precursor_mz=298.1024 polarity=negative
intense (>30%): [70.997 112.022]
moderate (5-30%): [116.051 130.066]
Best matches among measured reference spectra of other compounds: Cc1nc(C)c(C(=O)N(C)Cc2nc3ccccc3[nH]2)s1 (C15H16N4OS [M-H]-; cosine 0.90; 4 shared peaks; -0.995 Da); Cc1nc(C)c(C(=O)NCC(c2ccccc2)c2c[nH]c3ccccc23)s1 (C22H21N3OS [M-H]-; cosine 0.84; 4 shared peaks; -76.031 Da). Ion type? [M-H]-. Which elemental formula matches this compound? C16H17N3OS. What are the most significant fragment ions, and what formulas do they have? 130.066 C9H8N-, 116.051 C8H6N-, 112.022 C5H6NS-. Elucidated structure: Cc1nc(C)c(C(=O)NCCc2c[nH]c3ccccc23)s1. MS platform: Bruker timsTOF Pro 2. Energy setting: 40 eV.
